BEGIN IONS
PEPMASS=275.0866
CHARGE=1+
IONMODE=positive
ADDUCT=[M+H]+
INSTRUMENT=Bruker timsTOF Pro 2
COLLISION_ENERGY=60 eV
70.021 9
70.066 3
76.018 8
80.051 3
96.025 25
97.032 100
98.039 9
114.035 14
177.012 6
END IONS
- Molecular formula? C11H15FN2O3S
- Elucidated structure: CC(NS(=O)(=O)c1cncc(F)c1)C1CCCO1
- Which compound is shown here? 5-fluoro-N-[1-(oxolan-2-yl)ethyl]pyridine-3-sulfonamide
